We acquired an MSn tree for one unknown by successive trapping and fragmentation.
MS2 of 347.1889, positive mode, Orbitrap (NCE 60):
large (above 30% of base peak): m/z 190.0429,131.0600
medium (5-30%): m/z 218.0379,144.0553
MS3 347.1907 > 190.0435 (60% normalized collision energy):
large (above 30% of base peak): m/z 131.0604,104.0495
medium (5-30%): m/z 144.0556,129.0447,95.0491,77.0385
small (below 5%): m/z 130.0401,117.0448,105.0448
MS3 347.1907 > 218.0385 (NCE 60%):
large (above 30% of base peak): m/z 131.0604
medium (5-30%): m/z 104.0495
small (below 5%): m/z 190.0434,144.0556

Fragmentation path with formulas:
C18H27N4OS+ -(C9H19NO)-> C9H8N3S+
C18H27N4OS+ -(C8H19N)-> C10H8N3OS+
ADDUCT	[M+H]+
FORMULA	C18H26N4OS
SMILES	CCCCNc1nc(SCC(=O)NC(C)CC)nc2ccccc12
